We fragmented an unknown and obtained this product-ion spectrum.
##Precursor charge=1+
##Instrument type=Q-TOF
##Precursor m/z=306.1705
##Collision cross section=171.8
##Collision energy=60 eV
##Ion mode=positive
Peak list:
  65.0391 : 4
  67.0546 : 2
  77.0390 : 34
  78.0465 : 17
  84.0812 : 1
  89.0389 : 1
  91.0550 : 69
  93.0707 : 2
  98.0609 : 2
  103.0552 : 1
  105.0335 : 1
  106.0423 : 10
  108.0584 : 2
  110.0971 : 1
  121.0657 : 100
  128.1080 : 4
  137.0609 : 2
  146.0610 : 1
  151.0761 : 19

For [M+H]+ the neutral molecule weighs 306.1705 - 1.0073 = 305.1632.
How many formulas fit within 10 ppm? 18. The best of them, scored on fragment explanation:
C17H23NO4 +1.7 ppm, 100%
C11H24N5O3P +5.1 ppm, 99%
C15H20FN5O -6.4 ppm, 99%
Coverage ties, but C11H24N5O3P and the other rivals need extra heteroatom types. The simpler C17H23NO4 is right (+1.7 ppm; RDBE 7).
Diagnostic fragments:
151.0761 C9H11O2+, loss of C8H13NO2
128.1080 C7H14NO+, loss of C10H10O3
121.0657 C8H9O+, loss of C9H15NO3; methoxybenzyl
106.0423 C7H6O+, loss of C10H18NO3
91.0550 C7H7+, loss of C10H17NO4; benzyl/tropylium
78.0465 C6H6+, loss of C11H18NO4
77.0390 C6H5+, loss of C11H19NO4; phenyl
65.0391 C5H5+, loss of C12H19NO4
Fragmentation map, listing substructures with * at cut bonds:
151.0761 *Cc1ccc(OC)cc1OC
128.1080 *N1CCOC2CCCC21
65.0391 *C1CCCC1*
Compound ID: 2-(2,4-dimethoxyphenyl)-1-{octahydrocyclopenta[b][1,4]oxazin-4-yl}ethan-1-one; molecular formula C17H23NO4; SMILES c1(OC)cc(OC)ccc1CC(=O)N1CCOC2CCCC21
